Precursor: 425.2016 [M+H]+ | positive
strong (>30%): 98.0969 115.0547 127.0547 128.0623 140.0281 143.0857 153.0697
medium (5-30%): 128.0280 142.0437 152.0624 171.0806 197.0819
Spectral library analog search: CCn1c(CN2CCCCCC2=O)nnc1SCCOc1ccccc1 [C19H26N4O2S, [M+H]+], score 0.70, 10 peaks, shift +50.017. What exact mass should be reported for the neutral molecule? 424.1933. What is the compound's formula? C23H28N4O2S. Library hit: 1-[(4-ethyl-5-{[2-(naphthalen-2-yloxy)ethyl]sulfanyl}-4H-1,2,4-triazol-3-yl)methyl]azepan-2-one. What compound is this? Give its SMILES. CCn1c(CN2CCCCCC2=O)nnc1SCCOc1ccc2ccccc2c1. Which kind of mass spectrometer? Bruker timsTOF Pro 2. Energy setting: 60 eV. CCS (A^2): 207.8.
